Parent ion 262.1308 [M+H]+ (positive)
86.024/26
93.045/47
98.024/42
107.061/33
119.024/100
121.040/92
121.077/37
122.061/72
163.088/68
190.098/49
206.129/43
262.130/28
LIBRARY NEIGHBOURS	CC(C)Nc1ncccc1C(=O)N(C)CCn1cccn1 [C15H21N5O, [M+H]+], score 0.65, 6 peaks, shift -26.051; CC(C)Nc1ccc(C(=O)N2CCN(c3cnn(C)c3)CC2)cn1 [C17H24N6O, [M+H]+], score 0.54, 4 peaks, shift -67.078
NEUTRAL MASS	261.1226
CANDIDATE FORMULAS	C11H20ClN3O2 (-3.4 ppm), C12H15N5O2 (+3.6 ppm), C12H23NOS2 (+5.4 ppm), C7H16ClN9 (+6.9 ppm); 12 CHNOPSFCl formulas within 10 ppm
FORMULA	C12H15N5O2
FRAGMENTS	122.061 C7H8NO+, 98.024 C4H4NO2+, 86.024 C3H4NO2+
RDBE	8
GROUPS	amide, pyridine, morpholine
SMILES	O=C(c1ccc2nnnn2c1)N1CCOC(CC)C1
INSTRUMENT	Bruker timsTOF Pro 2
COLLISION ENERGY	20/40/60 eV combined
